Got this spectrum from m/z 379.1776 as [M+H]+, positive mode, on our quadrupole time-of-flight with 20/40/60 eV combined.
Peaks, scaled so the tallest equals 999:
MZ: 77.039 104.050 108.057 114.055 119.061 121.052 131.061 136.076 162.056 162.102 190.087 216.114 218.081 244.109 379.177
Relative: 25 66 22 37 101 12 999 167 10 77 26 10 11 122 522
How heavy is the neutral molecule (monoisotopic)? 378.1692
The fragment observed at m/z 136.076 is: C8H10NO+
What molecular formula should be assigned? C21H22N4O3
Total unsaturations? 13
Report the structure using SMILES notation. COc1cccc(N2CC(C(=O)N(C)Cc3nc4ccccc4[nH]3)CC2=O)c1
